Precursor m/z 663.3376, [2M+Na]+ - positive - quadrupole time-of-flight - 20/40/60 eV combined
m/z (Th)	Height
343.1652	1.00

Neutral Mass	320.1736
Formula	C17H24N2O4
